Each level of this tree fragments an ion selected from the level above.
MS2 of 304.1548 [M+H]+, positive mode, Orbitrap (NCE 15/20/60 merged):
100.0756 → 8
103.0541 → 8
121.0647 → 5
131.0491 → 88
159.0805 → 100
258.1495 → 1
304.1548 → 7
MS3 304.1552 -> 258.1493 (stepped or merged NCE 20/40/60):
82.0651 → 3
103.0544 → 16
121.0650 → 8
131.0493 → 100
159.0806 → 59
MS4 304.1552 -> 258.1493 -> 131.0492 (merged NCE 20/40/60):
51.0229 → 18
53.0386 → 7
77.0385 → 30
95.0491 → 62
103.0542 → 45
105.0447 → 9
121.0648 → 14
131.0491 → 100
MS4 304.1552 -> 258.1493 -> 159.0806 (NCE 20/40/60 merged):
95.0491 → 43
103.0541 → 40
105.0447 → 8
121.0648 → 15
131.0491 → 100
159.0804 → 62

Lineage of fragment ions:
C17H22NO4+ -(CH2O2)-> C16H20NO2+ -(C7H13NO)-> C9H7O+
C17H22NO4+ -(CH2O2)-> C16H20NO2+ -(C5H9NO)-> C11H11O+
Q: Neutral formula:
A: C17H21NO4
Q: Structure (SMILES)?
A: O=C(NC1(C(=O)O)CCOCC1)c1ccc(C2CCC2)cc1
